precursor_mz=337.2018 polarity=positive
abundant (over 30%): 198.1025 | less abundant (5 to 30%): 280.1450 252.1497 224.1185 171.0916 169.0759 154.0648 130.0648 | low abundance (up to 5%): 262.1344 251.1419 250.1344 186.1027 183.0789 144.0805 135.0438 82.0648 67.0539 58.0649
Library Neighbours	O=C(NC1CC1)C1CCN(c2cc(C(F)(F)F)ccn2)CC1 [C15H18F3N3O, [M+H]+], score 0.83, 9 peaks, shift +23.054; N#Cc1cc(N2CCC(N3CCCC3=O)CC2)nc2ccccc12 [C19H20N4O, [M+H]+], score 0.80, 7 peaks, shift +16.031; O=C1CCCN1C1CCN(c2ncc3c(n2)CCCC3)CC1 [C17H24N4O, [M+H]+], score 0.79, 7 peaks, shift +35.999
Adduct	[M+H]+
Formula	C20H24N4O
Smiles	n1nc(N2CCC(C(=O)NC3CC3)CC2)ccc1-c1ccccc1C
Instrument	Orbitrap ID-X
Collision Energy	60% (normalized)
